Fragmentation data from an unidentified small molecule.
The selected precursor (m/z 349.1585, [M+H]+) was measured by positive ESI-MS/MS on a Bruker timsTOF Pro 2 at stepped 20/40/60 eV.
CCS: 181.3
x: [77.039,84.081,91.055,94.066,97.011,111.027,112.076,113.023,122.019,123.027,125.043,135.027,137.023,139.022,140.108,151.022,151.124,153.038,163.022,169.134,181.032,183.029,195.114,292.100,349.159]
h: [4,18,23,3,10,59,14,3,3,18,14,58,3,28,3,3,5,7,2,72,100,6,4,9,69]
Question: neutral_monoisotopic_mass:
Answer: 348.1508
Question: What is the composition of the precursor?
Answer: C18H25N2O3S+
Question: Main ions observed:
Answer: 181.032 C9H9O2S+, 169.134 C9H17N2O+, 111.027 C6H7S+
Question: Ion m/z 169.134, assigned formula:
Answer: C9H17N2O+
Question: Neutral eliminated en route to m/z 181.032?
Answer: C9H16N2O
Question: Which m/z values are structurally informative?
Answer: 84.081 = tetrahydropyridinium (piperidine type)
Question: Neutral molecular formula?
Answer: C18H24N2O3S
Question: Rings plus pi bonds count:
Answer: 8
Question: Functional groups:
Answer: amide, piperidine, thiophene
Question: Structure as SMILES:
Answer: O=C(NC1CC1)C1CCCN(C(=O)CC2OCCc3ccsc32)C1
